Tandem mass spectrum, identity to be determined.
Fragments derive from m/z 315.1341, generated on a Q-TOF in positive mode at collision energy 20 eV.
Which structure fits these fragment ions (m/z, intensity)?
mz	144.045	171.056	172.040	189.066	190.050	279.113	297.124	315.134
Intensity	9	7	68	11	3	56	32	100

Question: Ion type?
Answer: [M+H]+
Question: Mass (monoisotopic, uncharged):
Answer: 314.1267
Question: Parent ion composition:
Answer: C17H19N2O4+
Question: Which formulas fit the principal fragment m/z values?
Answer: 297.124 C17H17N2O3+; 279.113 C17H15N2O2+; 189.066 C10H9N2O2+; 172.040 C10H6NO2+; 171.056 C10H7N2O+; 144.045 C9H6NO+
Question: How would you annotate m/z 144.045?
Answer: C9H6NO+
Question: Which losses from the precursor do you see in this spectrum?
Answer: H2O (water) to 297.124, H4O2 (two waters) to 279.113
Question: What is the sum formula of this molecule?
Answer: C17H18N2O4
Question: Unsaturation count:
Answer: 10
Question: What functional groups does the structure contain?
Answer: carboxylic acid, amide, benzene ring, pyridine
Question: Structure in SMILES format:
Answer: c1cccc2c(=O)[nH]c(C(=O)NC3CCCC(C(=O)O)C3)cc12
